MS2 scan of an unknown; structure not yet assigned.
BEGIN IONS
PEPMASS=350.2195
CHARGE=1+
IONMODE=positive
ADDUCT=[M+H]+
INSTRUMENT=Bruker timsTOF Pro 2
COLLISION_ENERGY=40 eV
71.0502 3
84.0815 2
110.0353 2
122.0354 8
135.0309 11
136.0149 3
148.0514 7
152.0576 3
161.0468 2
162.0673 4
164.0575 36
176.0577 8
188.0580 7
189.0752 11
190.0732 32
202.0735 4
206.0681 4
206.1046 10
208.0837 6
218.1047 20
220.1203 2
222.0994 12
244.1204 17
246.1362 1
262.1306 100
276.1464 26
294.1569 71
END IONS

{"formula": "C17H27N5O3", "groups": "methoxy, aniline nitrogen, morpholine, pyrazole, pyrimidine", "smiles": "COCC1CN(c2nc3c(cnn3C(C)(C)C)c(=O)[nH]2)CC(C)(C)O1"}
